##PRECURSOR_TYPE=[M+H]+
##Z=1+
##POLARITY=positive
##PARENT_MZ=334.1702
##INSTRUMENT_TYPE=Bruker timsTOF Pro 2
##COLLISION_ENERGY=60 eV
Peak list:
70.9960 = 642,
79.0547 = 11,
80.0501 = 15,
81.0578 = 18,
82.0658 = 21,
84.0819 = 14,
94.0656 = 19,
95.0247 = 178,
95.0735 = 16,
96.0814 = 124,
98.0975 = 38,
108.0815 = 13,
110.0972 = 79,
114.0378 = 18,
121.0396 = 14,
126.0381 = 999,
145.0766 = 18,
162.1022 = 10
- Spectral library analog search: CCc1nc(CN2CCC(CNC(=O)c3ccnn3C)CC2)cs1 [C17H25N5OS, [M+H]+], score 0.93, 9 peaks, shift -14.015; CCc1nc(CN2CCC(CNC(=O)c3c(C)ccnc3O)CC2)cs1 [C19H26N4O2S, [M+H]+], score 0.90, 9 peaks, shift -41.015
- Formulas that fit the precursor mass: C16H23N5OS (+1.8 ppm), C13H21F2N5O3 (+5.0 ppm), C11H23F4N5S (+5.7 ppm), C13H27N5OS2 (-8.3 ppm); 34 CHNOPSFCl formulas within 10 ppm
- Which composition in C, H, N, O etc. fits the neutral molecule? C16H23N5OS
- Compound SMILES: CCc1nc(CN2CCC(CNC(=O)c3cc[nH]n3)CC2)cs1
